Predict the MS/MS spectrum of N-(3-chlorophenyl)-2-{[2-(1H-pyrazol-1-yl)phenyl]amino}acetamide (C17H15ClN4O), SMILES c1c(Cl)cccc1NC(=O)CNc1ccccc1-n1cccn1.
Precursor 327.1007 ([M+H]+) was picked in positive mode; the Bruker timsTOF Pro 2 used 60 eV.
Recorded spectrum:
large (30-100%)	92.050 [C6H6N+] / 131.061 [C8H7N2+] / 132.069 [C8H8N2+] / 145.076 [C9H9N2+] / 155.061 [C10H7N2+]
medium (5-30%)	77.039 [C6H5+] / 102.034 [C7H4N+] / 104.050 [C7H6N+] / 117.057 [C8H7N+] / 118.066 [C8H8N+] / 119.061 [C7H7N2+] / 128.050 [C9H6N+] / 129.045 [C8H5N2+] / 143.061 [C9H7N2+] / 157.064 / 157.076 [C10H9N2+] / 158.072 [C9H8N3+] / 170.072 [C10H8N3+] / 171.079 / 172.087 [C10H10N3+]
CCS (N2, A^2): 177.1
